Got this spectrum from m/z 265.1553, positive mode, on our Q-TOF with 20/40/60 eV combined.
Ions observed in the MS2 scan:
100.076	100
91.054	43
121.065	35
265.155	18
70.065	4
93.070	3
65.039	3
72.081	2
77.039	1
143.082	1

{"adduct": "[M+H]+", "formula": "C14H20N2O3", "name": "N-[(2-methoxyphenyl)methyl]-2-(morpholin-4-yl)acetamide", "smiles": "COc1ccccc1CNC(=O)CN1CCOCC1"}
